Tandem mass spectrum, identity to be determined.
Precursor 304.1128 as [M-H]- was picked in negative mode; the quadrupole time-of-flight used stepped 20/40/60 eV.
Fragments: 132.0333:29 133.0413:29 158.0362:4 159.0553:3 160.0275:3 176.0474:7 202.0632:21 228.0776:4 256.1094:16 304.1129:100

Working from [M-H]-: M = 304.1128 + 1.0073 = 305.1201 Da.
Accurate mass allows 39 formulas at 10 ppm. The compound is C15H19N3O2S (+0.9 ppm, 8 rings plus double bonds).
Fragments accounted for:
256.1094 C14H14N3O2-, loss of methanethiol (CH4S)
228.0776 C12H10N3O2-, loss of C3H8S
202.0632 C10H8N3O2-, loss of C5H10S
176.0474 C8H6N3O2-, loss of C7H12S
158.0362 C8H4N3O-, loss of C7H14OS
133.0413 C7H5N2O-, loss of C8H13NOS
132.0333 C7H4N2O-, loss of C8H14NOS
Which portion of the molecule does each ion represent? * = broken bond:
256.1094 *C1CCCC(NC(=O)c2ccc3[nH]c(=O)[nH]c3c2)C1
176.0474 *NC(=O)c1ccc2[nH]c(=O)[nH]c2c1
133.0413 *c1ccc2[nH]c(=O)[nH]c2c1
132.0333 *c1ccc2[nH]c(=O)[nH]c2c1
Solution: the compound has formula C15H19N3O2S and SMILES CSC1CCCC(NC(=O)c2ccc3[nH]c(=O)[nH]c3c2)C1.
